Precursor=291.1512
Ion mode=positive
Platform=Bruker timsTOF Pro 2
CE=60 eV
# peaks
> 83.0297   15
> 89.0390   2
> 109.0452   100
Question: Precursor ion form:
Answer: [M+H]+
Question: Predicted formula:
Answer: C16H19FN2O2
Question: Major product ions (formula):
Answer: 109.0452 C7H6F+
Question: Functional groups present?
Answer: alcohol; tertiary amine; benzene ring; aryl fluoride
Question: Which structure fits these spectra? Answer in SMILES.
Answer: n1oc(CO)cc1C1CN(CC(C)c2ccc(F)cc2)C1
